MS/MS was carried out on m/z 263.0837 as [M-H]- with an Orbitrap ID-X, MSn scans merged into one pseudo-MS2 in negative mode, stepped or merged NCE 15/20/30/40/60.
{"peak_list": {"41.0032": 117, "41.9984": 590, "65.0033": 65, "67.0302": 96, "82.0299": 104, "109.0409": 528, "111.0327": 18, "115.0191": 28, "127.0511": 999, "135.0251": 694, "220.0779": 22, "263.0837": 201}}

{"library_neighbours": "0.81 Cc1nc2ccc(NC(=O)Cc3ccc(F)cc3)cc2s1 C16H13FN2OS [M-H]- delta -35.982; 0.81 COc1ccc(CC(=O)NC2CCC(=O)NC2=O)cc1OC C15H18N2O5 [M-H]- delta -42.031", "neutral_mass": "264.0910", "formula": "C13H13FN2O3", "fragments": "135.0251 C8H4FO-, 127.0511 C5H7N2O2-, 109.0409 C5H5N2O-, 82.0299 C4H4NO-, 67.0302 C3H3N2-, 65.0033 C4HO-, 41.9984 CNO-, 41.0032 C2HO-", "groups": "amide, imide, benzene ring, aryl fluoride", "smiles": "O=C1CCC(NC(=O)Cc2ccc(F)cc2)C(=O)N1"}
